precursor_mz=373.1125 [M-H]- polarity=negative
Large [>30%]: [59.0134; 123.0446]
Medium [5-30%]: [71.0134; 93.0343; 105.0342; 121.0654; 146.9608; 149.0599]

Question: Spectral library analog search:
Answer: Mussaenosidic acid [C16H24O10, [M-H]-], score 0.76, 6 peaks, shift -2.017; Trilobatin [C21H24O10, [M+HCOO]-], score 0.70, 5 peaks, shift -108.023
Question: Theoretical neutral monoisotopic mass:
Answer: 374.1213
Question: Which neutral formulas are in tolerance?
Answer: C20H20ClFN2O2 (+0.1 ppm), C13H19F5N4OS (-0.5 ppm), C11H23ClN4O8 (-1.8 ppm), C10H20F6N4O2S (-3.6 ppm), C16H22O10 (-4.1 ppm); 61 CHNOPSFCl formulas within 5 ppm
Question: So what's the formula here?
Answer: C16H22O10
Question: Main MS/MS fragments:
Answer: 123.0446 C7H7O2-, 121.0654 C8H9O-, 105.0342 C7H5O-, 71.0134 C3H3O2-, 59.0134 C2H3O2-
Question: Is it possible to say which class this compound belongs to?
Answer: Terpene glycosides
Question: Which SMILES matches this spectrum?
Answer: O=C(O)C1=COC(OC2OC(CO)C(O)C(O)C2O)C2C(CO)=CCC12
Question: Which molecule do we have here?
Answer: Geniposidic acid
Question: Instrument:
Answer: Orbitrap ID-X
Question: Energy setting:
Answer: NCE 60%
